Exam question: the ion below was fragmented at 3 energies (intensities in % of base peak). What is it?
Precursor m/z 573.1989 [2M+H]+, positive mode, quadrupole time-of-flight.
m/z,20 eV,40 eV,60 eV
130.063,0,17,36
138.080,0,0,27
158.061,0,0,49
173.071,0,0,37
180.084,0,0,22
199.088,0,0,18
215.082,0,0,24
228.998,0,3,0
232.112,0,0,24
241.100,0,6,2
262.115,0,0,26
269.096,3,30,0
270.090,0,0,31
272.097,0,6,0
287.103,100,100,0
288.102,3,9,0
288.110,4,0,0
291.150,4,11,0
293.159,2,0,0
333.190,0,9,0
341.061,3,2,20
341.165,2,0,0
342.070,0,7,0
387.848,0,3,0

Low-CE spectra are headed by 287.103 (C15H15N2O4+); high-CE spectra are headed by 158.061 (C10H8NO+).
FRAGMENTS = 287.103 C15H15N2O4+, 215.082 C12H11N2O2+, 199.088 C12H11N2O+, 173.071 C10H9N2O+, 158.061 C10H8NO+
FORMULA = C15H14N2O4
SMILES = O=C(O)C1CC1C(=O)NCc1cc(=O)[nH]c2ccccc12
